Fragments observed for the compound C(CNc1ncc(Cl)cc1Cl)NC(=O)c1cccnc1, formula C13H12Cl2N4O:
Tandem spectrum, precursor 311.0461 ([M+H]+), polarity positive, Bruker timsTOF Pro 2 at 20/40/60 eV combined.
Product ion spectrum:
<mass>311.0463 294.0206 293.0356 188.9989 162.9838 153.0222 149.0717 145.9564 106.0295 78.0348</mass>
<int>41 2 4 22 2 2 100 2 48 27</int>
<assignment>"C13H13Cl2N4O+" "C13H10Cl2N3O+" "C13H11Cl2N4+" "C7H7Cl2N2+" "C5H5Cl2N2+" "C7H6ClN2+" "C8H9N2O+" "C5H2Cl2N+" "C6H4NO+" "C5H4N+"</assignment>
Ion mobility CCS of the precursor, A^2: 168.7
